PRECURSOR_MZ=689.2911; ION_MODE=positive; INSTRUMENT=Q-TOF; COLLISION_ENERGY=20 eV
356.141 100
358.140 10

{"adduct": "[2M+Na]+", "formula": "C17H23N3O2S"}
